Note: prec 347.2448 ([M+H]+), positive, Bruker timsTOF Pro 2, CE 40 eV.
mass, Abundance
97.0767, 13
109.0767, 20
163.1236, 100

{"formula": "C19H30N4O2", "smiles": "Cn1cc(CN2CCN(C(=O)C3CCCO3)CC2)c(C2CCCC2)n1"}
